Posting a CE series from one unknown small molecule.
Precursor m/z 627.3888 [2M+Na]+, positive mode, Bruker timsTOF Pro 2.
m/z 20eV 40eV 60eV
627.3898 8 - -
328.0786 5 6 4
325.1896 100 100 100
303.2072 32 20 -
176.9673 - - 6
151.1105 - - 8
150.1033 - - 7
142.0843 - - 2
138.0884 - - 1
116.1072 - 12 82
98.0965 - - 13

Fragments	325.1896 C18H26N2NaO2+, 116.1072 C6H14NO+, 98.0965 C6H12N+
Formula	C18H26N2O2
Smiles	O=C(NC1CCC(c2ccccc2)C1)N1CCCC(CO)C1
Name	(3R)-3-(hydroxymethyl)-N-[(1RS,3SR)-3-phenylcyclopentyl]piperidine-1-carboxamide
